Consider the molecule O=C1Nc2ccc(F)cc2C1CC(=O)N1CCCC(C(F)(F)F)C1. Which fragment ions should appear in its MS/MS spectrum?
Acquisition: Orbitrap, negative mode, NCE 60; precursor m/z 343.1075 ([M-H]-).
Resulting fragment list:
{134.0405, 100} | {180.0459, 56} | {162.0354, 44} | {164.0510, 16} | {126.0343, 16} | {142.0292, 5} | {149.0274, 3} | {190.0304, 3} | {114.0345, 2}
